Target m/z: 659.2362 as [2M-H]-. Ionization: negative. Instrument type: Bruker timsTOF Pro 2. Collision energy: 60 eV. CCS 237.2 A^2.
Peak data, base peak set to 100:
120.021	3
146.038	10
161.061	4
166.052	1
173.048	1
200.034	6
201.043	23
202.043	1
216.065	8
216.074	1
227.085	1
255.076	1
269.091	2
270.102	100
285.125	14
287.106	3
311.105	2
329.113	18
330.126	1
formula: C17H18N2O5
fragments: 329.113 C17H17N2O5-; 285.125 C16H17N2O3-; 216.065 C12H10NO3-; 200.034 C11H6NO3-
rdbe: 10
groups: carboxylic acid, amide, methoxy, benzene ring, pyrrolidine
smiles: COc1ccc(-c2nc(C(=O)N3CCCC3C(=O)O)c(C)o2)cc1
